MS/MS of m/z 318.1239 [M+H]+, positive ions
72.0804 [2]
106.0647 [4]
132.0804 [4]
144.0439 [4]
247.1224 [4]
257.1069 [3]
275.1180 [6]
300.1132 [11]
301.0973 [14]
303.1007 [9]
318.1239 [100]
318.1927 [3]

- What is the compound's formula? C19H15N3O2
- What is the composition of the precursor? C19H16N3O2+
- Which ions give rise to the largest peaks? 303.1007 C18H13N3O2+; 301.0973 C19H13N2O2+; 300.1132 C19H14N3O+; 275.1180 C18H15N2O+; 247.1224 C17H15N2+; 144.0439 C9H6NO+; 132.0804 C9H10N+
- How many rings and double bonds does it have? 14
- Compound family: Indoles and derivatives / N-alkylindoles
- Which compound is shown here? CP21R7
- Molecular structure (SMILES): Cn1cc(C2=C(c3cccc(N)c3)C(=O)NC2=O)c2ccccc21
- Which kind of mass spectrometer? Orbitrap ID-X
- CE: 20% (normalized)
